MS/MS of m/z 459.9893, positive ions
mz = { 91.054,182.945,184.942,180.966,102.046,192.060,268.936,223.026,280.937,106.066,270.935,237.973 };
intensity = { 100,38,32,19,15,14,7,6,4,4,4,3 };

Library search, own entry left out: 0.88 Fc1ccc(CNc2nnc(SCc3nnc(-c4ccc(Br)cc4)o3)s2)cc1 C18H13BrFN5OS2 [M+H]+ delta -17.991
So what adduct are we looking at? [M+H]+
Neutral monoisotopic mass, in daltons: 458.9823
Top-ranked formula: C18H14BrN5OS2
Identify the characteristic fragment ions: 91.054 = benzyl/tropylium
Molecular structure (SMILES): n1nc(CSc2nnc(NCc3ccccc3)s2)oc1-c1ccc(Br)cc1
Common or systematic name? N-benzyl-5-({[5-(4-bromophenyl)-1,3,4-oxadiazol-2-yl]methyl}sulfanyl)-1,3,4-thiadiazol-2-amine
MS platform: Bruker timsTOF Pro 2
CE: 40 eV
Collision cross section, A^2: 207.7
